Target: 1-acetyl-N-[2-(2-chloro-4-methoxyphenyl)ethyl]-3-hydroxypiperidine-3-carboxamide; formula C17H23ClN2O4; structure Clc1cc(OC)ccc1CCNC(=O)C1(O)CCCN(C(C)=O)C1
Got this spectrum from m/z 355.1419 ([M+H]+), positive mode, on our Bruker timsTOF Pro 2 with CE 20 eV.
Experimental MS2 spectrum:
S (above 30% of base peak): m/z 313.1320 [C15H22ClN2O3+] 355.1424 [C17H24ClN2O4+]
M (5-30%): m/z 84.0811 [C5H10N+] 126.0923 [C7H12NO+] 169.0425 [C9H10ClO+] 295.1211 [C15H20ClN2O2+]
CCS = 176.6
